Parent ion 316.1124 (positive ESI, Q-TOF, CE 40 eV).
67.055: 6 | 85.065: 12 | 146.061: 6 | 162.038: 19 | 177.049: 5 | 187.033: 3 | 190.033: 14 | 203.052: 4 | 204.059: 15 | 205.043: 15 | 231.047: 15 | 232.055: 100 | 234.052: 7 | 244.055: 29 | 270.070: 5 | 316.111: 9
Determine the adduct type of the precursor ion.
[M+H]+
Deduce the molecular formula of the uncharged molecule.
C16H17N3O2S
What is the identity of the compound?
5-(2-{[(oxolan-2-yl)methyl]amino}-1,3-thiazol-4-yl)-2,3-dihydro-1H-indol-2-one
Inferred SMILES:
O=C1Cc2cc(-c3csc(NCC4CCCO4)n3)ccc2N1
